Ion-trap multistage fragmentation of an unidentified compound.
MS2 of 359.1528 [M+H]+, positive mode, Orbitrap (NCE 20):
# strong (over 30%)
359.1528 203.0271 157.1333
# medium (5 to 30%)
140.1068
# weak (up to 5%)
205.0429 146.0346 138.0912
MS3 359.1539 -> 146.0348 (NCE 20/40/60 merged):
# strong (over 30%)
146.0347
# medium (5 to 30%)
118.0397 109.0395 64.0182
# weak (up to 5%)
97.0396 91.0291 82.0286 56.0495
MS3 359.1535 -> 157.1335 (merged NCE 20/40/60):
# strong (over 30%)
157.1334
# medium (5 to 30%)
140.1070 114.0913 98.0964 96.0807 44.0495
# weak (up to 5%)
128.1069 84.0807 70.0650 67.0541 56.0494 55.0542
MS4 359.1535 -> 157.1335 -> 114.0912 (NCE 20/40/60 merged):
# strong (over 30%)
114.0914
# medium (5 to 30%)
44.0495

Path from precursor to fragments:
C18H23N4O2S+ -(C10H6N2OS)-> C8H17N2O+ -(C2H5N)-> C6H12NO+
Question: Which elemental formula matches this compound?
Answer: C18H22N4O2S
Question: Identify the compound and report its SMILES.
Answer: N12CCCC1COC(CNC(=O)Cc1csc(-c3ccccn3)n1)C2
